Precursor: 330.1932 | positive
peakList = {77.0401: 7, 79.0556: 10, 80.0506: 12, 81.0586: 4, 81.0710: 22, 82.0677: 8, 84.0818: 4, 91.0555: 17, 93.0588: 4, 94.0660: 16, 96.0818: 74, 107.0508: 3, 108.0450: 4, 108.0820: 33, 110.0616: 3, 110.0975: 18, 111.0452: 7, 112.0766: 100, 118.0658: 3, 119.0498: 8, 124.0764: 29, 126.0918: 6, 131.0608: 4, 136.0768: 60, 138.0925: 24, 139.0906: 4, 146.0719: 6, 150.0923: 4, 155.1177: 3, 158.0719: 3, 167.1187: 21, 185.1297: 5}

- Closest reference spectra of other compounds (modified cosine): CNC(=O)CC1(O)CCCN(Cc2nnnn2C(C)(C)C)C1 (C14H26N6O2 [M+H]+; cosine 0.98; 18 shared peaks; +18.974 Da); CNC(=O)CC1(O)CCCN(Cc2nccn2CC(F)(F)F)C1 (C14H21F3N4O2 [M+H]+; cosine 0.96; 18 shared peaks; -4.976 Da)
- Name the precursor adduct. [M+H]+
- What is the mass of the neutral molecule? 329.1852
- Which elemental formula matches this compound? C17H23N5O2
- Assign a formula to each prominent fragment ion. 167.1187 C9H15N2O+; 138.0925 C8H12NO+; 136.0768 C8H10NO+; 124.0764 C7H10NO+; 112.0766 C6H10NO+; 108.0820 C7H10N+; 96.0818 C6H10N+; 81.0710 C6H9+
- Equivalents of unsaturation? 9
- Identify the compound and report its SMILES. CNC(=O)CC1(O)CCCN(Cc2ncnn2-c2ccccc2)C1
- MS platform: Bruker timsTOF Pro 2
- Collision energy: 60 eV
- Collision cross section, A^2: 178.3
